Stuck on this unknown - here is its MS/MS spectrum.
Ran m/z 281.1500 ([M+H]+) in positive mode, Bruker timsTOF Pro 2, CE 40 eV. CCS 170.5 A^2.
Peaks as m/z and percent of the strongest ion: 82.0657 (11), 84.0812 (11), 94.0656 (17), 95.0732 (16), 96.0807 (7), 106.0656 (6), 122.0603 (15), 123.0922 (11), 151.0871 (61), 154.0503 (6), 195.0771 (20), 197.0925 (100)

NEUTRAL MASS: 280.1423
PRECURSOR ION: C14H21N2O4+
FRAGMENTS: 197.0925 C9H13N2O3+, 195.0771 C9H11N2O3+, 151.0871 C8H11N2O+, 95.0732 C6H9N+, 94.0656 C6H8N+
FORMULA: C14H20N2O4
SMILES: CCCCC(=O)N1CCC(c2cc(C(=O)O)on2)CC1
